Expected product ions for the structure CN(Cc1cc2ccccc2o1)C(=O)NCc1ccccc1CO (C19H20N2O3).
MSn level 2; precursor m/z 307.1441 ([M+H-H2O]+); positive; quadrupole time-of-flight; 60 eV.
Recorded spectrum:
above 30% of base peak: [131.050]
5-30%: [77.039, 103.055, 176.062]
below 5%: [79.054, 102.046, 105.034, 107.060, 144.082, 194.071]
CCS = 174.4
